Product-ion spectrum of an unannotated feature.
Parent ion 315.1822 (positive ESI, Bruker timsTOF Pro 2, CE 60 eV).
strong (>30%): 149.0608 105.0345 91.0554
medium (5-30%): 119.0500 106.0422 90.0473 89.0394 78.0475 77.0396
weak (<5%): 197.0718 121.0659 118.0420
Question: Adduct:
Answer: [M+H]+
Question: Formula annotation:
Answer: C17H22N4O2
Question: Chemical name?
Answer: 1-(3-{1-ethyl-1H,4H,5H,6H,7H-imidazo[4,5-c]pyridine-5-carbonyl}-4-methoxyphenyl)methanamine
Question: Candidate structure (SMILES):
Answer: CCn1cnc2c1CCN(C(=O)c1cc(CN)ccc1OC)C2
